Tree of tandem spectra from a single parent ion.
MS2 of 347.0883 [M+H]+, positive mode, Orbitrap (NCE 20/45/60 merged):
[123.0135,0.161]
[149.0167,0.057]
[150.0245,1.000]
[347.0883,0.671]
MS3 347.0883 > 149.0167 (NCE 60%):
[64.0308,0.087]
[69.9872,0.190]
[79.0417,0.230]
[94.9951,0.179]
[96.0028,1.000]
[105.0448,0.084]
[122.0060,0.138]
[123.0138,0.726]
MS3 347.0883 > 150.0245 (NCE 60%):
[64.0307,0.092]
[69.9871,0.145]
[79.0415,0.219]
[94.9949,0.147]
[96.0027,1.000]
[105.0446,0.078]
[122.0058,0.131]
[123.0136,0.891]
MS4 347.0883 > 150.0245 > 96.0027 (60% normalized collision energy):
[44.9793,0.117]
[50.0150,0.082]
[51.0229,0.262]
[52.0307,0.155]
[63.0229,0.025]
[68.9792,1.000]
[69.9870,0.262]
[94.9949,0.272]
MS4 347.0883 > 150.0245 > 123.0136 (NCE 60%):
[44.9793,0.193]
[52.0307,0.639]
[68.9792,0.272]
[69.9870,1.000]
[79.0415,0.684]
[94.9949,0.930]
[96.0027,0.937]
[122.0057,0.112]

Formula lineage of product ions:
C17H19N2O2S2+ -(C10H14O2S)-> C7H5N2S+
C17H19N2O2S2+ -(C10H13O2S)-> C7H6N2S+ -(C2H2N2)-> C5H4S+
C17H19N2O2S2+ -(C10H13O2S)-> C7H6N2S+ -(CHN)-> C6H5NS+
- Top-ranked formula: C17H18N2O2S2
- Deduced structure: Cc1cc(C)c(C)c(S(=O)(=O)Nc2ccc3ncsc3c2)c1C
